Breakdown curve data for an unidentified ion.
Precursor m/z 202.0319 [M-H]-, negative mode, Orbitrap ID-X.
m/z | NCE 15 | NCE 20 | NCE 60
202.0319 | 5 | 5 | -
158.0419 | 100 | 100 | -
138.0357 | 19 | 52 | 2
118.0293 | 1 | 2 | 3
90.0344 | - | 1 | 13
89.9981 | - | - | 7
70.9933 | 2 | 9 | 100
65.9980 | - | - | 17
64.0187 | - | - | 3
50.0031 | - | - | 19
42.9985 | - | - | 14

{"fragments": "158.0419 C7H6F2NO-, 138.0357 C7H5FNO-, 90.0344 C6H4N-, 65.9980 C3NO-", "formula": "C8H7F2NO3", "smiles": "O=C(O)c1oc(C2CC2)nc1C(F)F"}
